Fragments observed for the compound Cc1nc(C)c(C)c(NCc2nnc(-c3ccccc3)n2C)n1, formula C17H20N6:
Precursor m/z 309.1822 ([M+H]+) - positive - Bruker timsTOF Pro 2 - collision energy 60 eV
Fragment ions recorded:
strong (>30%): 109.0763 [C6H9N2+] 118.0655 150.1029 [C8H12N3+]
medium (5-30%): 68.0499 77.0391 [C6H5+] 82.0655 91.0546 148.0874 [C8H10N3+] 160.0873 [C9H10N3+] 172.0875 [C10H10N3+]
weak (<5%): 92.0500 [C6H6N+] 103.0547
CCS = 185.0
